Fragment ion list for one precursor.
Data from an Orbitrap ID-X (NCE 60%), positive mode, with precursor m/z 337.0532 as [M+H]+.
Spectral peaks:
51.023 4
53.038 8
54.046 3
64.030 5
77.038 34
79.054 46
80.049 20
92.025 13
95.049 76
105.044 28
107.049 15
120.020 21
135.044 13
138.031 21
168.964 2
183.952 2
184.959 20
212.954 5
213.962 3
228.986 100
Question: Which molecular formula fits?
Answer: C15H17BrN2O2
Question: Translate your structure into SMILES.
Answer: COc1cc(CNCc2ccncc2)cc(Br)c1OC
